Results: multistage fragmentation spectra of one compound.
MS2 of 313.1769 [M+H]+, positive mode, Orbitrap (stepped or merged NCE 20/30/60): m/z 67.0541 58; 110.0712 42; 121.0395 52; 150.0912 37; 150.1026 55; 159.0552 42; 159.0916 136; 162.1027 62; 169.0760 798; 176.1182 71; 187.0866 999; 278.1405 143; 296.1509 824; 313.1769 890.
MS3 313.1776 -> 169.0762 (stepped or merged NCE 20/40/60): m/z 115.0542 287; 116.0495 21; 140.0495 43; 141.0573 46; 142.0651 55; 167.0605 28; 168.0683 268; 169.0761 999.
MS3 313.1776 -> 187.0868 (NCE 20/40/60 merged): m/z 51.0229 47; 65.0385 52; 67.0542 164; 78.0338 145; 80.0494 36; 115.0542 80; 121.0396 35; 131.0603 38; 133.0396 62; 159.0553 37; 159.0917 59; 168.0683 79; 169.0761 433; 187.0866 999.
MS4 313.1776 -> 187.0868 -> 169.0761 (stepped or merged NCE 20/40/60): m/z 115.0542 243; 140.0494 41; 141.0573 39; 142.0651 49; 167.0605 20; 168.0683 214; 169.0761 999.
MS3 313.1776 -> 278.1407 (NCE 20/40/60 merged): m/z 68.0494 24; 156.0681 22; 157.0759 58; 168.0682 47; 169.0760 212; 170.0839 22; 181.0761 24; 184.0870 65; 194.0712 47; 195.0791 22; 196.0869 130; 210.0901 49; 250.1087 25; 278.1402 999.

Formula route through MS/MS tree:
C16H21N6O+ -(C5H12N4O)-> C11H9N2+
C16H21N6O+ -(C5H10N4)-> C11H11N2O+ -(H2O)-> C11H9N2+
C16H21N6O+ -(H5NO)-> C16H16N5+
Formula: C16H20N6O
Smiles: NC(=O)c1cnccc1N1CCC(c2nnc3n2CCC3)CC1
